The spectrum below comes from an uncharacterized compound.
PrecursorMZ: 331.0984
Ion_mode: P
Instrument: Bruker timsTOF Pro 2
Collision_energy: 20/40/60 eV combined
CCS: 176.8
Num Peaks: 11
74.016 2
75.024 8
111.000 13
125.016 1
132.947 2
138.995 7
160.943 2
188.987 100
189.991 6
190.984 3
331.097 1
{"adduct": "[M+H]+", "neutral_mass": "330.0902", "precursor_ion": "C15H21Cl2N2O2+", "fragments": "188.987 C8H7Cl2O+; 138.995 C7H4ClO+; 111.000 C6H4Cl+", "formula": "C15H20Cl2N2O2", "rdbe": "6", "groups": "amide, methoxy, secondary amine, benzene ring, piperidine, aryl chloride", "smiles": "C1CC(NCc2cc(Cl)c(OC)cc2Cl)CCN1C(C)=O"}
